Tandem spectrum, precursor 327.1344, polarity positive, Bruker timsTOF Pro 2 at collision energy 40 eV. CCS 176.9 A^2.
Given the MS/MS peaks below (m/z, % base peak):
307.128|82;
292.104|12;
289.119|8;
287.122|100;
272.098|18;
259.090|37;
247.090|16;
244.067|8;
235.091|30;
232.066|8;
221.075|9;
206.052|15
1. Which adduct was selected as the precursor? [M+H]+
2. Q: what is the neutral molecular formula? C16H20F2N2OS
3. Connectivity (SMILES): CC(C)(C)c1cc2c(=O)[nH]c(C3CCCC(F)(F)C3)nc2s1
